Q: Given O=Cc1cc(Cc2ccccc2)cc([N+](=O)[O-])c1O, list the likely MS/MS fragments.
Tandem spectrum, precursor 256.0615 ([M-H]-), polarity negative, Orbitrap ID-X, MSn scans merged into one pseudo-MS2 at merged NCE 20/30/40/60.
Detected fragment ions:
256.0604 (999, C14H10NO4-), 228.0658 (730, C13H10NO3-), 198.0681 (634, C13H10O2-), 197.0603 (53, C13H9O2-), 181.0656 (21, C13H9O-), 169.0656 (33), 121.0293 (91, C7H5O2-), 93.0344 (52, C6H5O-), 45.9932 (387, NO2-)
